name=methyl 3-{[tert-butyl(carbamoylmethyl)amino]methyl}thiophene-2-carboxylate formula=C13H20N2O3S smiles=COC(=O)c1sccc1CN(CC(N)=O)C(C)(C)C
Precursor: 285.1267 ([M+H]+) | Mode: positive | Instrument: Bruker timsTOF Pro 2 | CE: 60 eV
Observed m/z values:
strong (>30%): 125.0061
medium (5-30%): 97.0111 155.0171
weak (<5%): 110.9906 152.0174
